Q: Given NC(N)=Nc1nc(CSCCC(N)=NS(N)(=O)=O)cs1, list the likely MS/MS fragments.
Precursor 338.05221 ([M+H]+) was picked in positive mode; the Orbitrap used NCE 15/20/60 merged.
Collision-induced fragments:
54.03374|4 "C3H4N+"; 71.06028|29 "C3H7N2+"; 113.01669|29 "C4H5N2S+"; 138.01204|20 "C5H4N3S+"; 147.00455|6; 155.03855|78 "C5H7N4S+"; 189.02651|100 "C5H9N4S2+"; 259.07961|51 "C8H15N6S2+"
